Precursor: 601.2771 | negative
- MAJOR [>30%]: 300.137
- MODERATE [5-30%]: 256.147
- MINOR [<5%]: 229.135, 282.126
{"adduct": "[2M-H]-", "formula": "C16H19N3O3", "fragments": "300.137 C16H18N3O3-; 256.147 C15H18N3O-", "smiles": "CC(C)(CC(=O)O)CC(=O)Nc1cnn(-c2ccccc2)c1", "instrument": "Bruker timsTOF Pro 2", "collision_energy": "20/40/60 eV combined", "ccs": "251.4"}
